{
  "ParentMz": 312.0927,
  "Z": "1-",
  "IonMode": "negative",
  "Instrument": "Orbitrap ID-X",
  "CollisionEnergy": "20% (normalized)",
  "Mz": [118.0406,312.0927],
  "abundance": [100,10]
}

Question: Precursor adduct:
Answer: [M-H]-
Question: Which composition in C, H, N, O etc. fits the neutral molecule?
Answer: C15H15N5OS
Question: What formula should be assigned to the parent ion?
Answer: C15H14N5OS-
Question: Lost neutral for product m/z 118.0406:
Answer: C9H10N2OS
Question: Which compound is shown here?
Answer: 3-(1H-1,2,3-benzotriazol-1-yl)-N'-[1-(2-thienyl)ethylidene]propanohydrazide
Question: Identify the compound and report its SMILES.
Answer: CC(=NNC(=O)CCn1nnc2ccccc21)c1cccs1
